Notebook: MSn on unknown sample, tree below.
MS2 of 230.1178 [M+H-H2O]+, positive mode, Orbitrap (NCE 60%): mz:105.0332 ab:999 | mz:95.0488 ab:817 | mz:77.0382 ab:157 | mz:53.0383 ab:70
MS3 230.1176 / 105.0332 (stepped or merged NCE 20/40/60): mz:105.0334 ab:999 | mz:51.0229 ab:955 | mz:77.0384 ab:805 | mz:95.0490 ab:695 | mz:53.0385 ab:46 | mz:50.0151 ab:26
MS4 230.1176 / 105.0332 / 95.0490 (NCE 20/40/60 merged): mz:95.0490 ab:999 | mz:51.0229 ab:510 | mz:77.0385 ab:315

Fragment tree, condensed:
C14H16NO2+, minus C7H11NO gives C7H5O+
- Candidate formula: C14H17NO3
- Structure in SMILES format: CC1(C(=O)O)CCCN(C(=O)c2ccccc2)C1
